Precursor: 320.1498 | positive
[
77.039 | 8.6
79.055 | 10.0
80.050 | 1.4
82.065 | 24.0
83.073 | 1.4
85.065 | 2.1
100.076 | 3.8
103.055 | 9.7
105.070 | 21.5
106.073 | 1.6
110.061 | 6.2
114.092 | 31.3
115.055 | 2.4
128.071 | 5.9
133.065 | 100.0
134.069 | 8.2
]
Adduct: [M+H]+
Candidate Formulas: C17H21NO5 (+1.7 ppm), C18H17N5O (-2.5 ppm), C12H21F4NO4 (+5.8 ppm); 35 CHNOPSFCl formulas within 10 ppm
Formula: C17H21NO5
Fragments: 133.065 C9H9O+, 114.092 C6H12NO+, 105.070 C8H9+, 82.065 C5H8N+, 79.055 C6H7+
Smiles: COCC1(C(=O)O)CCCN1C(=O)Cc1ccc2c(c1)CCO2
Name: 1-[2-(2,3-dihydro-1-benzofuran-5-yl)acetyl]-2-(methoxymethyl)pyrrolidine-2-carboxylic acid
Instrument: Bruker timsTOF Pro 2
Collision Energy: 60 eV
Ccs: 173.4
